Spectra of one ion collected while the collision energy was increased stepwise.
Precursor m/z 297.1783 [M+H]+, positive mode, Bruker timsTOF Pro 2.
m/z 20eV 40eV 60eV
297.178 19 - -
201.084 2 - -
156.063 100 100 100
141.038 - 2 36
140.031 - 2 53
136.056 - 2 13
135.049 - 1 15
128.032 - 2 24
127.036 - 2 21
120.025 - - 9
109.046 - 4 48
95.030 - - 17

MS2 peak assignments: 156.063 C8H8F2N+; 141.038 C7H5F2N+; 140.031 C7H4F2N+; 136.056 C8H7FN+; 128.032 C6H4F2N+; 127.036 C7H5F2+. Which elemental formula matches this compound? C16H22F2N2O. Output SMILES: CN(CC(=O)NC1CCCCCC1)c1c(F)cccc1F.
